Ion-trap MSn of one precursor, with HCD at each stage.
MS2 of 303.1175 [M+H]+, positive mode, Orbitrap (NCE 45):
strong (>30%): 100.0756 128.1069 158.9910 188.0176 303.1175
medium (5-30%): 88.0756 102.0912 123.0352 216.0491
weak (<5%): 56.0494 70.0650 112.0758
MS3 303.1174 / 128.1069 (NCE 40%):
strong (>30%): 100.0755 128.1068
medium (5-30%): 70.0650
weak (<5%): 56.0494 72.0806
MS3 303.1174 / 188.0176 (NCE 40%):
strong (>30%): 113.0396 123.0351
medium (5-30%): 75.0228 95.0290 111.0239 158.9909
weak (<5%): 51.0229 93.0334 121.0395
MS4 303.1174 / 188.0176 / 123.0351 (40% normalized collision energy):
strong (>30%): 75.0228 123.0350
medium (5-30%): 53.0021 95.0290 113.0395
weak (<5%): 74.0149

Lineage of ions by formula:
C13H20FN2O3S+, minus C6H6FNO2S gives C7H14NO+
C13H20FN2O3S+, minus C6H13NO gives C7H7FNO2S+
{"formula": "C13H19FN2O3S", "name": "2-fluoro-N-(3-morpholin-4-ylpropyl)benzenesulfonamide", "smiles": "O=S(=O)(NCCCN1CCOCC1)c1ccccc1F"}
